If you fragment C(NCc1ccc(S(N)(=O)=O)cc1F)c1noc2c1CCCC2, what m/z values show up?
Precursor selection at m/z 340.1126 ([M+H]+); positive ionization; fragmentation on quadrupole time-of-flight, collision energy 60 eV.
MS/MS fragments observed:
picco 77.039 int. 11, picco 95.030 int. 3, picco 97.045 int. 6, picco 104.050 int. 2, picco 124.056 int. 100, picco 125.040 int. 34
Ion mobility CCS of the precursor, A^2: 184.1
